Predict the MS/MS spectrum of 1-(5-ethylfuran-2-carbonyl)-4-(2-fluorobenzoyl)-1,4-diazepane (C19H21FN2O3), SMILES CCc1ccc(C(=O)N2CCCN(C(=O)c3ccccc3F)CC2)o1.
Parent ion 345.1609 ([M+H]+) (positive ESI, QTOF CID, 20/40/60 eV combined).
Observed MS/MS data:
75.0230/3, 95.0294/16, 108.0206/2, 123.0245/100, 123.0445/58, 249.1040/43, 345.1613/28
CCS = 174.9
